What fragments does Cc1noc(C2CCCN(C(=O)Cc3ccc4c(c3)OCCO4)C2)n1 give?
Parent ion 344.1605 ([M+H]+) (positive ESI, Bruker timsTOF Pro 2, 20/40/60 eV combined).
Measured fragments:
77.0384,81  82.0650,46  84.0807,73  91.0546,30  93.0702,29  105.0337,44  121.0650,78  123.0443,116  131.0493,33  139.0871,271  149.0601,1000  168.1138,718  344.1614,709
Collision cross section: 174.1
